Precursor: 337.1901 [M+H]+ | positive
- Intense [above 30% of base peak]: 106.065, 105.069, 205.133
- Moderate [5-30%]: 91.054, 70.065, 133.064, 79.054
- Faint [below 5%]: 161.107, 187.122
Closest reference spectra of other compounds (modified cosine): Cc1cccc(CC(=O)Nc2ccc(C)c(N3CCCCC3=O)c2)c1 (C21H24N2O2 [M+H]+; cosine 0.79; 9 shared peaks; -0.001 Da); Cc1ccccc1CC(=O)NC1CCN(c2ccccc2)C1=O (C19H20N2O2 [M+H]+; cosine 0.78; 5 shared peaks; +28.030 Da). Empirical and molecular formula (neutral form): C21H24N2O2. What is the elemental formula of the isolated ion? C21H25N2O2+. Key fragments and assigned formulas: 205.133 C12H17N2O+, 161.107 C10H13N2+, 133.064 C9H9O+, 106.065 C7H8N+, 105.069 C8H9+, 91.054 C7H7+, 79.054 C6H7+, 70.065 C4H8N+. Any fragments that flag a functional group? 91.054 = benzyl/tropylium. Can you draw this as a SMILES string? Cc1cc(NC(=O)CCc2ccccc2)ccc1N1CCCCC1=O. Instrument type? Orbitrap ID-X. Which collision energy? NCE 60.
